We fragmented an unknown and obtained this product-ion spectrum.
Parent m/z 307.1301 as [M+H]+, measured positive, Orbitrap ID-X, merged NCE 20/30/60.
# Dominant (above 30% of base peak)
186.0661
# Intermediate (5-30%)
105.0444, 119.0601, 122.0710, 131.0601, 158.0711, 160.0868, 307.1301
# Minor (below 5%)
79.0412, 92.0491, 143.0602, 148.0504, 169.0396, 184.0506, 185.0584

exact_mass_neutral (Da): 306.1229
What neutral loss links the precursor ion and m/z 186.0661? C6H7N3
Anyone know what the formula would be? C16H14N6O
Molecular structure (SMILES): Nc1c(C(=O)NN=Cc2cccnc2)cnn1-c1ccccc1
Name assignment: 5-amino-1-phenyl-N'-(3-pyridinylmethylene)-1H-pyrazole-4-carbohydrazide
